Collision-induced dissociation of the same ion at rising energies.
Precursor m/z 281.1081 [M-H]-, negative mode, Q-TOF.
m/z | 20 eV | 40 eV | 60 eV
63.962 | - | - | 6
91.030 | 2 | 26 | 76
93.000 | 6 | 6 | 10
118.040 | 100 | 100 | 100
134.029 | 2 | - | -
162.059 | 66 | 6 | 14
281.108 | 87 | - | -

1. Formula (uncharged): C12H18N4O2S
2. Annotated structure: CCS(=O)(=O)NC(c1nnc2ccccn12)C(C)C
3. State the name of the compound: N-(2-methyl-1-{[1,2,4]triazolo[4,3-a]pyridin-3-yl}propyl)ethane-1-sulfonamide
